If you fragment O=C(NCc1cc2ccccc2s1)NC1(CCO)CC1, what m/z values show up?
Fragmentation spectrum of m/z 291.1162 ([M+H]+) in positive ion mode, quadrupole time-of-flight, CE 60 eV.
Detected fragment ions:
68.980 / 2; 72.082 / 2 = C4H10N+; 77.040 / 3 = C6H5+; 84.082 / 21 = C5H10N+;
102.093 / 3 = C5H12NO+; 103.056 / 13; 115.055 / 7; 121.012 / 4;
147.027 / 100 = C9H7S+
